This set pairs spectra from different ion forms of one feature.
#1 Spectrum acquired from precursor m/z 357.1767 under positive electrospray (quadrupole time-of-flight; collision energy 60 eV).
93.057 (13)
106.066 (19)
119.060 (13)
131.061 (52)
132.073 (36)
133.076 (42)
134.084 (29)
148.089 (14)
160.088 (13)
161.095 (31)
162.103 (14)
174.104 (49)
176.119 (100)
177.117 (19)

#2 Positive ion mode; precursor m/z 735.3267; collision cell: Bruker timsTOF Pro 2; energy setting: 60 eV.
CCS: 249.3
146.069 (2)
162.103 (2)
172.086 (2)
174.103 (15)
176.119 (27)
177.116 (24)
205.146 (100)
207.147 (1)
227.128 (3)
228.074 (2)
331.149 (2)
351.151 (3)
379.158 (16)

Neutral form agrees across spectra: 356.1694 from 357.1767 as [M+H]+; 356.1687 from 735.3267 as [2M+Na]+.
What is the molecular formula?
C14H19F3N8
Assign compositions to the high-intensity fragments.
from the [M+H]+ precursor, 162.103 C9H12N3+; 133.076 C8H9N2+; 131.061 C8H7N2+; 119.060 C7H7N2+
Candidate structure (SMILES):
n1nc(C2CCCN2Cc2nnnn2CC(F)(F)F)ccc1N(C)C
